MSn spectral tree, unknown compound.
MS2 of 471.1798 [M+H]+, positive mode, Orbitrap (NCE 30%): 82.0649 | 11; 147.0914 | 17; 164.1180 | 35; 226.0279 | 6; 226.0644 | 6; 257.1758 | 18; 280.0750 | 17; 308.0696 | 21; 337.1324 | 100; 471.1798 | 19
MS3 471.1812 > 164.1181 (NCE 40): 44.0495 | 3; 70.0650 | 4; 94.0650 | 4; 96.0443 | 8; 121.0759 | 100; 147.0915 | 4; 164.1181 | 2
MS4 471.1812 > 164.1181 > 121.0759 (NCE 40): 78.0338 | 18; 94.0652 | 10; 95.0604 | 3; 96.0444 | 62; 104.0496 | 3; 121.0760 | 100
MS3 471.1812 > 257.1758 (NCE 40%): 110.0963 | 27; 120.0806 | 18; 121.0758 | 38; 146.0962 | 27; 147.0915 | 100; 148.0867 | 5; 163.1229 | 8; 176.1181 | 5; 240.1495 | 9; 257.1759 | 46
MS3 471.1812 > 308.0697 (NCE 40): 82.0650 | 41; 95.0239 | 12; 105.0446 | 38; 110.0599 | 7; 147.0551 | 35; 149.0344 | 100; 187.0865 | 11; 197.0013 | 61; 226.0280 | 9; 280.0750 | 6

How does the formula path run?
C22H27N6O4S+ -(C13H13N3O4S)-> C9H14N3+ -(C2H5N)-> C7H9N2+
C22H27N6O4S+ -(C7H6N2O4S)-> C15H21N4+
C22H27N6O4S+ -(C9H13N3)-> C13H14N3O4S+
Question: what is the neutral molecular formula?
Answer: C22H26N6O4S
Question: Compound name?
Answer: 1-(1-{[5-(1H-PYRAZOL-5-YL)FURAN-2-YL]SULFONYL}PIPERIDINE-4-CARBONYL)-4-(PYRIDIN-2-YL)PIPERAZINE
Question: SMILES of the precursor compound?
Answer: O=C(C1CCN(S(=O)(=O)c2ccc(-c3ccn[nH]3)o2)CC1)N1CCN(c2ccccn2)CC1
